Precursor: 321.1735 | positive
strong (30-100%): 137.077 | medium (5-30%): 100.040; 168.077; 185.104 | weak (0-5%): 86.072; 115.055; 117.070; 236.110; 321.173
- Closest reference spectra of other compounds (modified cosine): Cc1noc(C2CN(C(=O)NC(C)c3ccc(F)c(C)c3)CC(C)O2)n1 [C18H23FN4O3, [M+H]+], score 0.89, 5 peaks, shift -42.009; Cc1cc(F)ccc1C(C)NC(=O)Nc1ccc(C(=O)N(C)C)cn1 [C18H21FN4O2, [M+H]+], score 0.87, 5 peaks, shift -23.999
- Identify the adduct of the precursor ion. [M+H]+
- Provide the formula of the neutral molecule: C16H21FN4O2
- Which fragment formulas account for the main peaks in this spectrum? 185.104 C7H13N4O2+, 168.077 C7H10N3O2+, 137.077 C9H10F+
- RDB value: 8
- SMILES: N(C(=O)CCc1nc(N(C)C)no1)C(C)c1ccc(C)c(F)c1
- Any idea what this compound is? 3-[3-(dimethylamino)-1,2,4-oxadiazol-5-yl]-N-[(1R)-1-(3-fluoro-4-methylphenyl)ethyl]propanamide
- Instrument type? Bruker timsTOF Pro 2
- Which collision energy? 20 eV
